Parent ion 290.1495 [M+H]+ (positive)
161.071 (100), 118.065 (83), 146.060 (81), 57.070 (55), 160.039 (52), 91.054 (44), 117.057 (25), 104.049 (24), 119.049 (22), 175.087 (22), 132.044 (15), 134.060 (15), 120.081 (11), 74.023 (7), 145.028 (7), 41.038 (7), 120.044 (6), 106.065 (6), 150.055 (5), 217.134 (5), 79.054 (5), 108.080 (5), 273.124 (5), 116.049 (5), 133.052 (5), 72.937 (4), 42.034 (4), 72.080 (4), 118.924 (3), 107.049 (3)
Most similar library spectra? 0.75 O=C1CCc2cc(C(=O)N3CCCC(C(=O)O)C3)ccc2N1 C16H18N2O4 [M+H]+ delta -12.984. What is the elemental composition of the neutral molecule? C15H19N3O3. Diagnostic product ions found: 57.070 = butyl cation. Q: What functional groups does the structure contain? amide; imide; urea; benzene ring. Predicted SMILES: Cc1ccc(C(N)=O)cc1N1C(=O)CN(CC(C)C)C1=O. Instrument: Orbitrap ID-X. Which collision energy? NCE 60.
